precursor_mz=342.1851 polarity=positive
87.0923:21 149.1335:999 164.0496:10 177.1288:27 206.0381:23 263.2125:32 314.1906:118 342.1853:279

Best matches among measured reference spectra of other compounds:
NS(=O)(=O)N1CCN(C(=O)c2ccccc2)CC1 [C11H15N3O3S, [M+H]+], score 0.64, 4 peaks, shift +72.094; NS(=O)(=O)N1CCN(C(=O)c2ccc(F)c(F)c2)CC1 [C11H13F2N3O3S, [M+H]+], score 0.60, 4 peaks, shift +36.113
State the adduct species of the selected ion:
[M+H]+
Neutral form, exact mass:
341.1773
Chemical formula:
C16H27N3O3S
What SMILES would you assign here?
C1C2CC3CC1(C)CC(C(=O)N1CCN(S(N)(=O)=O)CC1)(C2)C3
Known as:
4-(3-methyladamantane-1-carbonyl)piperazine-1-sulfonamide
MS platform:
Bruker timsTOF Pro 2
Energy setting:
20 eV
Collision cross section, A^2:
179.1
